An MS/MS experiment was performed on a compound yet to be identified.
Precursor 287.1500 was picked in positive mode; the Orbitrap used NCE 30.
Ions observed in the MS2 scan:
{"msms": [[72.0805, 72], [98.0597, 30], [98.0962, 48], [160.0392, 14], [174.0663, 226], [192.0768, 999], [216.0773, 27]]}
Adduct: [M+H]+
Formula: C15H18N4O2
Smiles: Cc1cc(C)n2ncc(C(=O)N3CCOCC34CC4)c2n1
